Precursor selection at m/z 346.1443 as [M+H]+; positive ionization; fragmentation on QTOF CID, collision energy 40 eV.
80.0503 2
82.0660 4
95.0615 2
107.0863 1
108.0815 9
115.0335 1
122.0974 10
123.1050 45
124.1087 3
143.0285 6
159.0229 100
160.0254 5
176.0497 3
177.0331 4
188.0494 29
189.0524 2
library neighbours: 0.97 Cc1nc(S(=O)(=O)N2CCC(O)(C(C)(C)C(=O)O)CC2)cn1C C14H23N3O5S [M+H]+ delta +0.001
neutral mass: 345.1358
candidate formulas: C11H24FN3O6S (+0.1 ppm), C13H29FNO2PS2 (+2.6 ppm), C14H23N3O5S (+3.4 ppm); 63 CHNOPSFCl formulas within 10 ppm
formula: C14H23N3O5S
groups: carboxylic acid; alcohol; sulfonamide; piperidine; imidazole
smiles: CCn1cnc(S(=O)(=O)N2CCC(O)(C(C)(C)C(=O)O)CC2)c1
